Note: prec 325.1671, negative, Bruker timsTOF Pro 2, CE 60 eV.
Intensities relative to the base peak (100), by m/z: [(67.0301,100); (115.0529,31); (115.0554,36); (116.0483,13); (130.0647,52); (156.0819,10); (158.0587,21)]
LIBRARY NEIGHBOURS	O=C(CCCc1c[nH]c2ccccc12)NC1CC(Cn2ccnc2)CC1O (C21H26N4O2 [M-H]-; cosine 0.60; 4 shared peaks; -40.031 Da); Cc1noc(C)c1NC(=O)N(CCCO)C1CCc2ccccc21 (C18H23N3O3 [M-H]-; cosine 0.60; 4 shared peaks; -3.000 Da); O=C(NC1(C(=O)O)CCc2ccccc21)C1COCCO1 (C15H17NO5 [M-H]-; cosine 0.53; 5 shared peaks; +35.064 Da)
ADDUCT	[M-H]-
FORMULA	C18H22N4O2
FRAGMENTS	156.0819 C11H10N-; 130.0647 C9H8N-; 115.0554 C9H7-; 115.0529 C4H7N2O2-; 67.0301 C3H3N2-
GROUPS	amide; benzene ring; pyrazole
SMILES	CC(=O)N1Cc2ccccc2CC1C(=O)NCCCn1cccn1
